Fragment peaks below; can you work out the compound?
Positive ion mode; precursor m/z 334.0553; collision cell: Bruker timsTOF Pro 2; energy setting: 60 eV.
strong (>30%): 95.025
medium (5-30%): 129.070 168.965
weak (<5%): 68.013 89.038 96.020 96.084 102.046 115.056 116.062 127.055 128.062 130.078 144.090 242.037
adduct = [M+H]+
formula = C15H16BrN3O
groups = amide, benzene ring, piperidine, pyrazole, aryl bromide
smiles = O=C(c1cn[nH]c1)N1CCC(c2ccc(Br)cc2)CC1
